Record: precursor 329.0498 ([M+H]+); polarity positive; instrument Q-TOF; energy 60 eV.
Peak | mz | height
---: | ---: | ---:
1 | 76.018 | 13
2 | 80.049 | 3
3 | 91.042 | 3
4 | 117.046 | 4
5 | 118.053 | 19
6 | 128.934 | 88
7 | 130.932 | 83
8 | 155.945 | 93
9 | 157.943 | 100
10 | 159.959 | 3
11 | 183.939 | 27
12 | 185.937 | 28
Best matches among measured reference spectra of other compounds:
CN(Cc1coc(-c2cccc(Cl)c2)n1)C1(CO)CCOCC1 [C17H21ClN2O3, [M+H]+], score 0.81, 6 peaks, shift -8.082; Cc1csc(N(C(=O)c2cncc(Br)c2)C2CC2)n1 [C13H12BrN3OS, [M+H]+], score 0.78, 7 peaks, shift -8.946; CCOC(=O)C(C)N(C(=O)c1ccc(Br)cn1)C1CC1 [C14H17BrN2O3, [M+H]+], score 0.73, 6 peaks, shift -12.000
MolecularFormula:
C13H17BrN2O3
Identify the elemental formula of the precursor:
C13H18BrN2O3+
Fragment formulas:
183.939 C6H3BrNO+, 155.945 C5H3BrN+, 118.053 C7H6N2+
Translate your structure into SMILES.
COCC1CC(OC)CN1C(=O)c1ccncc1Br
